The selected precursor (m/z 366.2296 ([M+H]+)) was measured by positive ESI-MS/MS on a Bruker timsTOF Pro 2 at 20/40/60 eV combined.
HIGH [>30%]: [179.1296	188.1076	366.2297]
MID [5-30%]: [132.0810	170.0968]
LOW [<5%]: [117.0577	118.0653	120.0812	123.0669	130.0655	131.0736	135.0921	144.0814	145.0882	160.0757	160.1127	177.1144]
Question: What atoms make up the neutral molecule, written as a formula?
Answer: C21H27N5O
Question: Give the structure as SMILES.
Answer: CC(Nc1cc(N2CCCCC2)ncn1)c1cccc(N2CCCC2=O)c1
